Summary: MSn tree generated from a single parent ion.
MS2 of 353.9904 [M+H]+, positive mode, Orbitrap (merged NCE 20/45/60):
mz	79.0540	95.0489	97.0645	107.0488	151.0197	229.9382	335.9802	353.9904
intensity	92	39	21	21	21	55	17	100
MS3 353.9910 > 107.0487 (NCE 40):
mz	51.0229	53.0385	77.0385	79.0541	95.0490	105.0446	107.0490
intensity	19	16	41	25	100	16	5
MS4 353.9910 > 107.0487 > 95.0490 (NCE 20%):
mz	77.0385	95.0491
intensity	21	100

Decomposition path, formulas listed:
C13H13BrN3O2S+ -(C6H6BrN3OS)-> C7H7O+ -(C)-> C6H7O+
- What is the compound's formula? C13H12BrN3O2S
- Elucidated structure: n1c(SCC2CC3(CC3)C(=O)O2)[nH]c2cc(Br)cnc12
